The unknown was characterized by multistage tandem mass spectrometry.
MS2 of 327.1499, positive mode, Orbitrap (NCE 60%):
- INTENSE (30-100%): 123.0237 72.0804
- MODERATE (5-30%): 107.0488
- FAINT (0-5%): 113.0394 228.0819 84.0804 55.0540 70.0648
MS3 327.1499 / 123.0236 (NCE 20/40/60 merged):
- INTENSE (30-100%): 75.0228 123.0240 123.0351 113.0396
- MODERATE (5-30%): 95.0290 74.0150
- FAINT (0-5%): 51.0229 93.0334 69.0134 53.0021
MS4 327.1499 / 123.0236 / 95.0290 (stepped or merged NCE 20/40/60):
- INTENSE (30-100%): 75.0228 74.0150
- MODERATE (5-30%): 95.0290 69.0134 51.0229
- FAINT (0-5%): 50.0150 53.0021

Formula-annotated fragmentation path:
C19H20FN2O2+, minus C12H16N2O gives C7H4FO+, minus CO gives C6H4F+
1. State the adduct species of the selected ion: [M+H]+
2. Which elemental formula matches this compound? C19H19FN2O2
3. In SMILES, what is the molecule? O=C(Nc1ccc(CC(=O)N2CCCC2)cc1)c1cccc(F)c1
